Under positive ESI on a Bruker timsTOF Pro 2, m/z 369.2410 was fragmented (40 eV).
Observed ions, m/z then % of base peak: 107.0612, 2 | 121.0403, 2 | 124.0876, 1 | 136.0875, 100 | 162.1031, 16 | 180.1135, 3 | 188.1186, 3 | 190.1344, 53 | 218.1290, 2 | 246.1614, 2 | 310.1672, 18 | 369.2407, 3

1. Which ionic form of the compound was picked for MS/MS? [M+H]+
2. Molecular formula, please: C20H28N6O
3. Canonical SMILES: CCCNC(=O)c1ccc(NC2CCN(c3cc(CC)ncn3)CC2)nc1
